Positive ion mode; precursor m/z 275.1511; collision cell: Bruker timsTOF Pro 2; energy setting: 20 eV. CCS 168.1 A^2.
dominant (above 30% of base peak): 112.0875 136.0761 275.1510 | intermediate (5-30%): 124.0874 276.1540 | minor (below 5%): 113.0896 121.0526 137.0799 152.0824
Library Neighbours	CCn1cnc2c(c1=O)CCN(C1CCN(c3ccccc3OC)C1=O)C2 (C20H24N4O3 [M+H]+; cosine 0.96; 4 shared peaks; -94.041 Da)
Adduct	[M+H]+
Formula	C14H18N4O2
Fragments	136.0761 C8H10NO+; 124.0874 C6H10N3+; 112.0875 C5H10N3+
Smiles	COc1ccccc1NCC(=O)Nc1cc(C)nn1C
